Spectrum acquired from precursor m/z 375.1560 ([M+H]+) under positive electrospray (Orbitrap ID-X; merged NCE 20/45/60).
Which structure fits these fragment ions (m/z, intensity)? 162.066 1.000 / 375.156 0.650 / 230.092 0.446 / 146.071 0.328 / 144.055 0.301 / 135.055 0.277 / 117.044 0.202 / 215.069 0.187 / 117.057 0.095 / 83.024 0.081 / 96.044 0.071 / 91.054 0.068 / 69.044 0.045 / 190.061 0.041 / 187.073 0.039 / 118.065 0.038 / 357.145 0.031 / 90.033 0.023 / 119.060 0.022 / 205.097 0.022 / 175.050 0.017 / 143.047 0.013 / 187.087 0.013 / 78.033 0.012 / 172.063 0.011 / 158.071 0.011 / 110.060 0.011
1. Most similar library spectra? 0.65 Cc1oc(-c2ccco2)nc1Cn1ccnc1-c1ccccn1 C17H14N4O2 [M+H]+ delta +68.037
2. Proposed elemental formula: C20H18N6O2
3. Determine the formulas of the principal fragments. 357.145 C20H17N6O+; 230.092 C12H12N3O2+; 146.071 C8H8N3+; 144.055 C8H6N3+; 91.054 C7H7+; 69.044 C3H5N2+
4. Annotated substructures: amide; methoxy; benzene ring; pyridine; pyrazole
5. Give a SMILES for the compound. COc1cccc(-c2cc(NC(=O)c3cccc(-n4cccn4)n3)n(C)n2)c1
